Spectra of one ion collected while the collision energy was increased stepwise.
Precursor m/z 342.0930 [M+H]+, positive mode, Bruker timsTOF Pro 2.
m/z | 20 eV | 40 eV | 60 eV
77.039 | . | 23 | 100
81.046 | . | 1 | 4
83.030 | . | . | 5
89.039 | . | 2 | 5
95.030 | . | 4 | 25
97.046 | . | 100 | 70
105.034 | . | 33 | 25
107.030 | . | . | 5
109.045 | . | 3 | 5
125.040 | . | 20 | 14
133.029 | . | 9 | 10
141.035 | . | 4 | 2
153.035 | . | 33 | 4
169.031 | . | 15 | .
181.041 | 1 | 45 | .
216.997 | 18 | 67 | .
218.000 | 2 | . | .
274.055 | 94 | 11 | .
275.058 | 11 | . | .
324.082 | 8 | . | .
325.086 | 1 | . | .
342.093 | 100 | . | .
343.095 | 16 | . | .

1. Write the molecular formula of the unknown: C14H16FN3O4S
2. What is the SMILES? Cc1cc(C(=O)O)c(F)c(S(=O)(=O)N(C)CCn2cccn2)c1
